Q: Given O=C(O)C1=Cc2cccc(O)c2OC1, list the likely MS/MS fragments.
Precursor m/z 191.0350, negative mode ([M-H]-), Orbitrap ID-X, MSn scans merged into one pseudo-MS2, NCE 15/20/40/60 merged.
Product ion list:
**INTENSE, above 30% of base peak** 119.0501, 147.0447
**MODERATE, 5-30%** 41.0031, 65.0395, 68.9980, 91.0552, 101.0395, 103.0552, 129.0344
**FAINT, below 5%** 93.0345, 145.0293, 146.0371, 191.0342
